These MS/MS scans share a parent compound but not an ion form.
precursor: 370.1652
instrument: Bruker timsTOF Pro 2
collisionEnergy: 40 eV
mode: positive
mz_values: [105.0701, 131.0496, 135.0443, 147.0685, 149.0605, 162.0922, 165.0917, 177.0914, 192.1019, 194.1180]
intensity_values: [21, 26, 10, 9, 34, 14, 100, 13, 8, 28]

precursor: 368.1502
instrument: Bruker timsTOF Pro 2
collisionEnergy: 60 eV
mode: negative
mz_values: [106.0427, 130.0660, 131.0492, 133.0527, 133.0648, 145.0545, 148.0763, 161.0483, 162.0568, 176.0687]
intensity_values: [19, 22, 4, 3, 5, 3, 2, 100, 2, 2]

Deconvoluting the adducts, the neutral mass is 369.1579 from 370.1652 as [M+H]+, 369.1575 from 368.1502 as [M-H]-.
Formula: C21H23NO5
Fragments: from the [M+H]+ precursor, 194.1180 C11H16NO2+, 165.0917 C10H13O2+, 149.0605 C9H9O2+, 131.0496 C9H7O+, 105.0701 C8H9+
Smiles: COc1cc2c(cc1OC)CN(C(=O)CCc1ccc(C(=O)O)cc1)CC2
